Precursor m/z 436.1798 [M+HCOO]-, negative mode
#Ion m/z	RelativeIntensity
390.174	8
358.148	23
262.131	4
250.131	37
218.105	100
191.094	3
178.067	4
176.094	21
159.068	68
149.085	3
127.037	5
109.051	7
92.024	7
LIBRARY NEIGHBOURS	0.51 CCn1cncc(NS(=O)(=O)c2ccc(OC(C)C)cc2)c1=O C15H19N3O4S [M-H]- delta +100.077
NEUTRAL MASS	391.1820
CANDIDATE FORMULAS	C19H23F2N5O2 (-1.0 ppm), C11H25ClF3N9O (-1.7 ppm), C14H26FN7O3S (+3.6 ppm), C22H25N5S (-3.8 ppm), C16H24F3N5O3 (-3.9 ppm); 78 CHNOPSFCl formulas within 10 ppm
FORMULA	C19H23F2N5O2
FRAGMENTS	358.148 C18H18F2N5O-, 250.131 C11H16N5O2-, 218.105 C10H12N5O-, 176.094 C8H10N5-, 159.068 C8H7N4-
SMILES	COC1CN(c2ccnc(N)n2)CC1NC(=O)CCCc1cc(F)ccc1F
INSTRUMENT	Bruker timsTOF Pro 2
COLLISION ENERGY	40 eV
CCS	208.2
